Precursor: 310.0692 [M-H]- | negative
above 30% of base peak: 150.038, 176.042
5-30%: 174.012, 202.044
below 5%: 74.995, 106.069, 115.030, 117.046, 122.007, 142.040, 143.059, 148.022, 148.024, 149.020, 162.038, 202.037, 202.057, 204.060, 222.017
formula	C13H17N3O2S2
precursor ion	C13H16N3O2S2-
smiles	Nc1nc(SCC(O)CO)nc2sc3c(c12)CCCC3
instrument	Bruker timsTOF Pro 2
collision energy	60 eV
ccs	171.7
